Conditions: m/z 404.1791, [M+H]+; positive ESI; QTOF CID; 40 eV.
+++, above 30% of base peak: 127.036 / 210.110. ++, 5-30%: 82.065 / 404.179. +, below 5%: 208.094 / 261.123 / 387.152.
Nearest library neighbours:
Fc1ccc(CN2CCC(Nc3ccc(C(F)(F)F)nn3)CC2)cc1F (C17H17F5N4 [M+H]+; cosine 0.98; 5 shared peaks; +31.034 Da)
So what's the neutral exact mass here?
403.1707
Anyone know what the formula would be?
C21H23F2N3O3
Which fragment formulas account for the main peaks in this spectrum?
210.110 C12H14F2N+; 127.036 C7H5F2+; 82.065 C5H8N+
What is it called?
4-[({1-[(3,4-difluorophenyl)methyl]piperidin-4-yl}carbamoyl)methoxy]benzamide
Proposed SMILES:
NC(=O)c1ccc(OCC(=O)NC2CCN(Cc3ccc(F)c(F)c3)CC2)cc1
